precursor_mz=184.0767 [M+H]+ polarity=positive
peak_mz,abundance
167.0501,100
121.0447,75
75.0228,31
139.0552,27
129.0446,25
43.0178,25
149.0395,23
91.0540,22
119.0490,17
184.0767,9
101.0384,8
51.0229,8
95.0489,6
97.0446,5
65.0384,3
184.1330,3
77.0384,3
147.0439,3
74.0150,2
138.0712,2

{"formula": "C9H10FNO2", "smiles": "CC(N)(C(=O)O)c1ccccc1F", "instrument": "Orbitrap ID-X, MSn scans merged into one pseudo-MS2", "collision_energy": "stepped or merged NCE 15/20/40/60"}
